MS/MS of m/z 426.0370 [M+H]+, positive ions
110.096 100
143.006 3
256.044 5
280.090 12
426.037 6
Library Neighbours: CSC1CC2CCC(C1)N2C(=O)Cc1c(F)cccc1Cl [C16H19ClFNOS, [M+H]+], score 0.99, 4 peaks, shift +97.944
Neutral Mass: 425.0306
Formula: C18H18BrClFN3O
Fragments: 280.090 C15H16ClFNO+; 256.044 C10H15BrN3+; 110.096 C7H12N+
Smiles: c1(F)cccc(Cl)c1CC(=O)N1C2CCC1CC(n1cc(Br)cn1)C2
Instrument: Orbitrap ID-X
Collision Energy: NCE 30
